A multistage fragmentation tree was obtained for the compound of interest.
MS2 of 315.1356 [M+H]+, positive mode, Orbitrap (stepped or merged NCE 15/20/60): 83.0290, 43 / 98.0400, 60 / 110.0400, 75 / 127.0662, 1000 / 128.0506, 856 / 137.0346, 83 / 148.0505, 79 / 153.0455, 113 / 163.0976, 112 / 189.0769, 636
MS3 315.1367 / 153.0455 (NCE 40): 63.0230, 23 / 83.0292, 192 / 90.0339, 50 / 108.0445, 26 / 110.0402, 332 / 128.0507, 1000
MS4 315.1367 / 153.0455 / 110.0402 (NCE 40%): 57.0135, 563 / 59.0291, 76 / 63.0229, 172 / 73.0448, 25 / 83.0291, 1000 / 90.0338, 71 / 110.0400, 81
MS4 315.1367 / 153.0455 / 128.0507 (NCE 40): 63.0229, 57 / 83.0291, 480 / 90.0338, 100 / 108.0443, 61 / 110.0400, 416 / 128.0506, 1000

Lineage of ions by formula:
C15H16FN6O+, minus C8H10N4 gives C7H6FN2O+, minus CHNO gives C6H5FN+
{"formula": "C15H15FN6O", "smiles": "Cc1nn(C)c2ncc(NC(=O)NCc3ncccc3F)cc12"}
